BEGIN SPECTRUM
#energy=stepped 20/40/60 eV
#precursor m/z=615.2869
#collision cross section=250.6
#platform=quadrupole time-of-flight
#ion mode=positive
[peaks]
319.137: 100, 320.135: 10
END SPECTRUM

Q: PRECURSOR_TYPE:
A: [2M+Na]+
Q: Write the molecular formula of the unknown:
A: C13H20N4O4
Q: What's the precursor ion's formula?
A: C26H40N8NaO8+
Q: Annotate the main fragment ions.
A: 319.137 C13H20N4NaO4+
Q: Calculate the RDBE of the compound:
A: 6
